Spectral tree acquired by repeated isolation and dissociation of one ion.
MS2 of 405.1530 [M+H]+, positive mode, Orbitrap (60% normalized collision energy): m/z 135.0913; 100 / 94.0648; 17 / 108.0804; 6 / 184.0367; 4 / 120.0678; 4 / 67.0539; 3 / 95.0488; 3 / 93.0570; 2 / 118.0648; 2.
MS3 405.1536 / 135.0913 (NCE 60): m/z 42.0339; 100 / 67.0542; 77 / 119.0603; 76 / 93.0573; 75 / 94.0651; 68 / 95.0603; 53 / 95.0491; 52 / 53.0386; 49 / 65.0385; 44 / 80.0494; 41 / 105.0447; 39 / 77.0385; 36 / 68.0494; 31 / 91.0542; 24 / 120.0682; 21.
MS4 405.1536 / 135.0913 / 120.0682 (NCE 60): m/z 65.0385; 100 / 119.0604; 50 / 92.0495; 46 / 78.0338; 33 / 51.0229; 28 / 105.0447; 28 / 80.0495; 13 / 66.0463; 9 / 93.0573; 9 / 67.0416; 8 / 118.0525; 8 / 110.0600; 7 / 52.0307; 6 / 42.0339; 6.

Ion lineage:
C20H20F3N4O2+, minus C12H9F3N2O2 gives C8H11N2+, minus CH3 gives C7H8N2+
{"formula": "C20H19F3N4O2", "smiles": "Cc1oc(-c2cccc(C(F)(F)F)c2)nc1C(=O)NC1CCCc2nn(C)cc21"}
